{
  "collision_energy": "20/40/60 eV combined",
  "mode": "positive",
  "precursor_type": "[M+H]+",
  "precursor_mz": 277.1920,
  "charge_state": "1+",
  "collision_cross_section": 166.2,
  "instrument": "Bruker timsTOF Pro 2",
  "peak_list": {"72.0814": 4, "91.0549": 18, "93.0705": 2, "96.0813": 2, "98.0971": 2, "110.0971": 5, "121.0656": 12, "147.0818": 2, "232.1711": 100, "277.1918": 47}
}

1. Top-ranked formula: C16H24N2O2
2. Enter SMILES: COc1ccccc1CC1CCCN(C(C)C(N)=O)C1
